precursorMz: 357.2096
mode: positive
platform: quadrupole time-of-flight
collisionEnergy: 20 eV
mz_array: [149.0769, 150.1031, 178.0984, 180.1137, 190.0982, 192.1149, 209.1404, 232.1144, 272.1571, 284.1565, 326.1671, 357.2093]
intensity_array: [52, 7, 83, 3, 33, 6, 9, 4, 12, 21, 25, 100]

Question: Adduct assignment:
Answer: [M+H]+
Question: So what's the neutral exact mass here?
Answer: 356.2012
Question: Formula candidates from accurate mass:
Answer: C11H28N6O7 (+1.1 ppm), C20H25FN4O (+3.0 ppm), C19H29FO5 (+6.8 ppm), C13H22F2N10 (+7.4 ppm); 42 CHNOPSFCl formulas within 10 ppm
Question: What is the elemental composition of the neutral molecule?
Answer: C20H25FN4O
Question: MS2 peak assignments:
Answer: 326.1671 C19H21FN3O+; 284.1565 C17H19FN3+; 272.1571 C16H19FN3+; 209.1404 C10H17N4O+; 190.0982 C10H12N3O+; 178.0984 C9H12N3O+; 150.1031 C8H12N3+; 149.0769 C10H10F+
Question: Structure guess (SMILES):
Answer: CN1C(=O)CCC(NC2CC(c3cccc(F)c3)C2)C1c1ccnn1C
